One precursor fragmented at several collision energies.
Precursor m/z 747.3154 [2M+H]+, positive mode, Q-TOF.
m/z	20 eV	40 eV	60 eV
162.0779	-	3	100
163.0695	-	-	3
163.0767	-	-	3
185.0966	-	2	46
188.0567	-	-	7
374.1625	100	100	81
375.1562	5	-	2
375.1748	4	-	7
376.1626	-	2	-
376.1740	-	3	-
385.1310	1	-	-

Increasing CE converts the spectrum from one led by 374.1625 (C21H20N5O2+) to one led by 162.0779 (C7H8N5+).
Peak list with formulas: 374.1625 C21H20N5O2+, 185.0966 C13H13O+, 162.0779 C7H8N5+. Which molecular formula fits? C21H19N5O2. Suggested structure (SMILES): COc1ccc2cc(C(C)C(=O)Nc3nnc(-c4ccccn4)[nH]3)ccc2c1. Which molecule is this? (2S)-2-(6-methoxynaphthalen-2-yl)-N-[5-(pyridin-2-yl)-4H-1,2,4-triazol-3-yl]propanamide.
